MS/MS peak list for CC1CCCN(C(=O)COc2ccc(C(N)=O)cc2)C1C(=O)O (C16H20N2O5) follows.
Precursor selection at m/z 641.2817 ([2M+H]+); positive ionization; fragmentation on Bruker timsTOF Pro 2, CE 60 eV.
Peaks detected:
275.139 Th / 1000 (C15H19N2O3+); 247.145 Th / 429 (C14H19N2O2+); 98.097 Th / 265 (C6H12N+); 304.118 Th / 247 (C16H18NO5+); 121.029 Th / 225 (C7H5O2+); 150.055 Th / 181 (C8H8NO2+); 156.102 Th / 157 (C8H14NO2+); 110.097 Th / 110 (C7H12N+); 184.097 Th / 100 (C9H14NO3+); 128.108 Th / 52 (C7H14NO+); 258.113 Th / 51 (C15H16NO3+); 222.114 Th / 47 (C12H16NO3+); 96.080 Th / 41 (C6H10N+); 107.049 Th / 28 (C7H7O+); 126.091 Th / 25 (C7H12NO+)
